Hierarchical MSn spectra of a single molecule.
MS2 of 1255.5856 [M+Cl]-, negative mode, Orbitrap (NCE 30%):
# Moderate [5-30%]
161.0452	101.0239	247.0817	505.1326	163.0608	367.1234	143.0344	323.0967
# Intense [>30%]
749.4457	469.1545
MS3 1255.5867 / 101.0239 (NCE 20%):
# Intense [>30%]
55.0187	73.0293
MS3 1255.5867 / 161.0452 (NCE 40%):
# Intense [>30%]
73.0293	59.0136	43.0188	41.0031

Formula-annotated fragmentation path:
C59H96ClO26-, minus C55H91ClO23 gives C4H5O3-
C59H96ClO26-, minus C53H87ClO21 gives C6H9O5-
1. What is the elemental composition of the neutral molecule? C59H96O26
2. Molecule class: Prenol lipids / Terpene glycosides
3. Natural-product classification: Terpenoids; Triterpenoids; Lupane triterpenoids
4. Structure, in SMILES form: C=C(C)C1CCC2(C(=O)OC3OC(COC4OC(CO)C(OC5OC(C)C(O)C(O)C5O)C(O)C4O)C(O)C(O)C3O)CCC3(C)C(CCC4C5(C)CCC(OC6OCC(O)C(O)C6OC6OC(C)C(O)C(O)C6O)C(C)(CO)C5CCC43C)C12
5. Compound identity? Anemoside B4
6. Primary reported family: Ranunculaceae
